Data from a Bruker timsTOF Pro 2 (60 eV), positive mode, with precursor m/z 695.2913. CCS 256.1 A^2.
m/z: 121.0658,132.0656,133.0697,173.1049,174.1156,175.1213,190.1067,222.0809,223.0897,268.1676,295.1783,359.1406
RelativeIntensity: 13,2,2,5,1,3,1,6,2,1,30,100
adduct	[2M+Na]+
neutral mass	336.1508
formula	C17H24N2O3S
smiles	CCCCn1c(S(=O)(=O)Cc2cccc(OC)c2)nc(C)c1C
